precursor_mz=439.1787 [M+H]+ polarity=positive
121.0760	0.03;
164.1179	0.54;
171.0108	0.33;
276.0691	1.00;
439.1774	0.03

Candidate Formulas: C16H29F3O10 (+0.3 ppm), C24H27N2O4P (+1.3 ppm), C23H26N4O3S (-2.6 ppm), C13H31ClN4O10 (-3.3 ppm); 101 CHNOPSFCl formulas within 5 ppm
Formula: C23H26N4O3S
Fragments: 276.0691 C14H14NO3S+, 171.0108 C7H7O3S+, 164.1179 C9H14N3+, 121.0760 C7H9N2+
Smiles: COc1ccc(S(=O)(=O)Nc2ccc(CN3CCN(c4ccccn4)CC3)cc2)cc1
Instrument: Orbitrap ID-X
Collision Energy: 30% (normalized)
